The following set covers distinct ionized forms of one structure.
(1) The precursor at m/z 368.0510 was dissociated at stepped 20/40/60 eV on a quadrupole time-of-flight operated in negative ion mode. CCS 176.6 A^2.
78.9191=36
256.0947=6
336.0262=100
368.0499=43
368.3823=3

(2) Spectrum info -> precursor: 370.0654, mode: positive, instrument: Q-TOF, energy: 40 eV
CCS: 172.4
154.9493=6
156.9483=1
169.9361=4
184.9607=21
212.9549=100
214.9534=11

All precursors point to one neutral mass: 369.0583 from 368.0510 as [M-H]-; 369.0581 from 370.0654 as [M+H]+.
- MolecularFormula: C16H20BrNO4
- Write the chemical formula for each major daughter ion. from the [M-H]- precursor, 336.0262 C15H15BrNO3-, 78.9191 Br-
- Assigned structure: C(CC1CCCN(C(=O)c2cc(OC)ccc2Br)C1)C(=O)O
